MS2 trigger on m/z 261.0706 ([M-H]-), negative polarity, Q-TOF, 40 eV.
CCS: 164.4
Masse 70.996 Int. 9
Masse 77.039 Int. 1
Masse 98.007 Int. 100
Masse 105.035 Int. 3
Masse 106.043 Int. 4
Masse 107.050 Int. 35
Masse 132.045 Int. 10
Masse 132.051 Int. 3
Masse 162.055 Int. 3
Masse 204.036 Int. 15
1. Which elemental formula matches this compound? C13H14N2O2S
2. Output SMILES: Cc1ccc(O)c(C(=O)NCc2nc(C)cs2)c1
